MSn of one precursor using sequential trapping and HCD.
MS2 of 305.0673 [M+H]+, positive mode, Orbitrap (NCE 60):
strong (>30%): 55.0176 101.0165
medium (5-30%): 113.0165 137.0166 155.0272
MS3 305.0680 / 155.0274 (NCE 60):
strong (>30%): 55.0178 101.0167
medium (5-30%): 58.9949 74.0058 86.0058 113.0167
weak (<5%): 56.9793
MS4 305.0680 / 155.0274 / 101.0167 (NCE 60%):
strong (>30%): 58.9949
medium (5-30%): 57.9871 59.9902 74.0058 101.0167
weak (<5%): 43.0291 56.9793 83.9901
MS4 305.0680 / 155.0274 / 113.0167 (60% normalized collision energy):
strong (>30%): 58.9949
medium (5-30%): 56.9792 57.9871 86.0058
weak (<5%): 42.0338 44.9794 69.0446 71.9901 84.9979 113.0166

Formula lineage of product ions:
C11H12F3N4OS+, minus C5H5F3N2 gives C6H7N2OS+, minus C3H2O gives C3H5N2S+
C11H12F3N4OS+, minus C5H5F3N2 gives C6H7N2OS+, minus C2H2O gives C4H5N2S+
Question: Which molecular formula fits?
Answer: C11H11F3N4OS
Question: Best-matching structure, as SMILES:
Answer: Cc1cc(C(F)(F)F)nn1CCC(=O)Nc1nccs1
